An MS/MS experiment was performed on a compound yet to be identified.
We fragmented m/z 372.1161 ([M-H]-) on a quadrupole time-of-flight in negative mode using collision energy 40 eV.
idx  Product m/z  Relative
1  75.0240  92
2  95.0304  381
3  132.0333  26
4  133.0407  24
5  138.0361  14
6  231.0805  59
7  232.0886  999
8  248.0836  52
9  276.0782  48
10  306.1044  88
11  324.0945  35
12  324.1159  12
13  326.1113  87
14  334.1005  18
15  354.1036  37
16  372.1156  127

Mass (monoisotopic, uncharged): 373.1227
Which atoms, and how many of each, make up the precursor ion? C22H15FN3O2-
Product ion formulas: 354.1036 C22H13FN3O-; 326.1113 C21H13FN3-; 324.0945 C21H11FN3-; 276.0782 C16H10N3O2-; 95.0304 C6H4F-; 75.0240 C6H3-
m/z 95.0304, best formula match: C6H4F-
NEUTRAL_LOSSES: H2O (water) to 354.1036
Molecular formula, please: C22H16FN3O2
How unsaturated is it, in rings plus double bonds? 16
Groups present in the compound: amide, phenol, benzene ring, aryl fluoride
Tentative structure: Cc1ccc(-c2nc3ccccc3nc2O)c(NC(=O)c2ccccc2F)c1
